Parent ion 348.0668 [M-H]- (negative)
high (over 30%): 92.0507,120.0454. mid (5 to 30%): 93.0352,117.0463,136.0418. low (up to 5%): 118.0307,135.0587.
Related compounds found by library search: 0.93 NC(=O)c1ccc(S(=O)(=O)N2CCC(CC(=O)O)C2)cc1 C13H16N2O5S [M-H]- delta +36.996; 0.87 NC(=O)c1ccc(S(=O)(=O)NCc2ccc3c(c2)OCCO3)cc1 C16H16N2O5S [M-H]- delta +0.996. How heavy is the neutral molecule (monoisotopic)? 349.0732. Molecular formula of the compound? C15H15N3O5S. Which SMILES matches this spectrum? NC(=O)c1ccc(S(=O)(=O)NC(Cc2ccncc2)C(=O)O)cc1. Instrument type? Bruker timsTOF Pro 2. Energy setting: 60 eV. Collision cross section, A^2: 182.0.
